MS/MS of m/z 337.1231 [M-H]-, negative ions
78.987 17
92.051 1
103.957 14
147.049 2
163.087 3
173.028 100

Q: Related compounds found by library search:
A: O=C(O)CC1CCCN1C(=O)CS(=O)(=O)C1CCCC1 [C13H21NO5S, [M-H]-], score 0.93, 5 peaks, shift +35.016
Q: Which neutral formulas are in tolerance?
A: C9H22N8O2S2 (-1.0 ppm), C16H22N2O4S (+1.0 ppm), C14H27O5PS (-3.9 ppm), C15H25F2O2PS (+6.7 ppm), C19H24ClFS (+9.6 ppm); 66 CHNOPSFCl formulas within 10 ppm
Q: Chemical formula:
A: C16H22N2O4S
Q: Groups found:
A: amide; sulfone; benzene ring
Q: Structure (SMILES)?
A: NC(=O)CCN(C(=O)CS(=O)(=O)C1CCCC1)c1ccccc1
Q: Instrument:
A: Bruker timsTOF Pro 2
Q: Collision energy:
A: 40 eV
Q: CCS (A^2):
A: 182.1
